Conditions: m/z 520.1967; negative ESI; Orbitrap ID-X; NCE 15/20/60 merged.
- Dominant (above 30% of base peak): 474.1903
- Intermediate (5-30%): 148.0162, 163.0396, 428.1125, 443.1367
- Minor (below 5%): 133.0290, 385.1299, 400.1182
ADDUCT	[M+HCOO]-
FORMULA	C28H29NO6
GROUPS	amide; methoxy; benzene ring
SMILES	COc1cc(C=Cc2ccc(NC(=O)C=Cc3cc(OC)c(OC)c(OC)c3)cc2)cc(OC)c1
NAME	STAT3-IN-1
